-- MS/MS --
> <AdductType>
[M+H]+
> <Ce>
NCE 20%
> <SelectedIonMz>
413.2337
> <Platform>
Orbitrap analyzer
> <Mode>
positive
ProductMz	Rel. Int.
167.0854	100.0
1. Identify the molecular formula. C26H28N4O
2. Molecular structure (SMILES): Cc1cc(C(=O)N2CCN(C(c3ccccc3)c3ccccc3)CC2)nc(C2CC2)n1
